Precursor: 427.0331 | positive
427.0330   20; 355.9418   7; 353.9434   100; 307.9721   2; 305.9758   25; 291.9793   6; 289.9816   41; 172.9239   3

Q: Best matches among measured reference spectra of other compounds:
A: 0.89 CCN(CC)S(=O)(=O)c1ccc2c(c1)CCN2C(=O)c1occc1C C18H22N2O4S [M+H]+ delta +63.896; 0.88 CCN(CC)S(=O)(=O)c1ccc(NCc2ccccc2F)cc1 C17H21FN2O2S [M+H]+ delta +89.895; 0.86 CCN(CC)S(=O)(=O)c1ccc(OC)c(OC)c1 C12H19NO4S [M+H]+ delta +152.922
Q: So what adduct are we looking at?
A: [M+H]+
Q: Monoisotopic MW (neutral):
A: 426.0249
Q: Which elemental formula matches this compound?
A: C17H19BrN2O4S
Q: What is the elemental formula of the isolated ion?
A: C17H20BrN2O4S+
Q: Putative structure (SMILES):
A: CCN(CC)S(=O)(=O)c1ccc2c(c1)CCN2C(=O)c1ccc(Br)o1
Q: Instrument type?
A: Bruker timsTOF Pro 2
Q: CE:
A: 20 eV
Q: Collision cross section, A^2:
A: 192.8
